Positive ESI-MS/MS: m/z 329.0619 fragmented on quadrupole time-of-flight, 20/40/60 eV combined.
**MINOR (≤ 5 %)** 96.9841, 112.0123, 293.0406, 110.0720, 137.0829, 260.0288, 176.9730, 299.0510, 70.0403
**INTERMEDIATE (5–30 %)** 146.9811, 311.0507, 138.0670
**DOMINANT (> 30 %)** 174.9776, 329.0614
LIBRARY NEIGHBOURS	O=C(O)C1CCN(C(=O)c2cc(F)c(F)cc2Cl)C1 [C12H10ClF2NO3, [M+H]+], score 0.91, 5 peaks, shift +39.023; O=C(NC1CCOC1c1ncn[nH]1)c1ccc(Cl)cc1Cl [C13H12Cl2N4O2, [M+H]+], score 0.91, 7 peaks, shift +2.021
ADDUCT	[M+H]+
FORMULA	C13H11ClF2N4O2
PRECURSOR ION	C13H12ClF2N4O2+
SMILES	O1CCC(NC(=O)c2cc(F)c(F)cc2Cl)C1c1ncn[nH]1
